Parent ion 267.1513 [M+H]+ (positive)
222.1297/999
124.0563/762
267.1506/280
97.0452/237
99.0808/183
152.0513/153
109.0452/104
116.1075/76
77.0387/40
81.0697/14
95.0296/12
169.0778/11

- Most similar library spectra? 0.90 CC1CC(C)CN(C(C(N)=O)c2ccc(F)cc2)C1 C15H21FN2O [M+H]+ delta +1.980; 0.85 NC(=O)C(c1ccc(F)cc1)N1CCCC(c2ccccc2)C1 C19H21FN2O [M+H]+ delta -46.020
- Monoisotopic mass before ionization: 266.1431
- Assigned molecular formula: C14H19FN2O2
- From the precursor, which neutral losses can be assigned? CH3NO (formamide (or NH3 + CO)) to 222.1297
- Structural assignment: C1COC(C(C)NC(C(N)=O)c2ccc(F)cc2)C1
- Instrument: Bruker timsTOF Pro 2
- Energy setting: 20/40/60 eV combined
- Collision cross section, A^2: 158.9
